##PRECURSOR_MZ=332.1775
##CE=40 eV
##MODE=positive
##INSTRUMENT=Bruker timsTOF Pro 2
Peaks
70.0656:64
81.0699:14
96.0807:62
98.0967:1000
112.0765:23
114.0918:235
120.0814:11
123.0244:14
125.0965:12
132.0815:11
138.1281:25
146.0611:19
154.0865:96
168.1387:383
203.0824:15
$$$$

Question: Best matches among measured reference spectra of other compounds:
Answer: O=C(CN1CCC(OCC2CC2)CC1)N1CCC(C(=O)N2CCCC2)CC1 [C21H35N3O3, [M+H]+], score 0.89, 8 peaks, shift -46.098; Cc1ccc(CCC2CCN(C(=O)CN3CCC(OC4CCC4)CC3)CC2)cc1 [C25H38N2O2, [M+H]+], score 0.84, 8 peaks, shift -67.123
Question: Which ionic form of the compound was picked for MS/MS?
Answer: [M+H]+
Question: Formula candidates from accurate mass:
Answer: C18H22FN3O2 (+1.9 ppm), C8H23F2N9OS (-3.7 ppm), C15H26ClF4N (+3.7 ppm), C11H19F2N9O (+6.5 ppm), C12H27ClFN3O4 (+8.5 ppm); 37 CHNOPSFCl formulas within 10 ppm
Question: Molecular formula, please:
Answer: C18H22FN3O2
Question: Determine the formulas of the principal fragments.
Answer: 168.1387 C10H18NO+, 114.0918 C6H12NO+, 98.0967 C6H12N+, 96.0807 C6H10N+, 70.0656 C4H8N+
Question: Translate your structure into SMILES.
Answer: Fc1ccc(-c2nnc(CN3CCC(OCC4CC4)CC3)o2)cc1
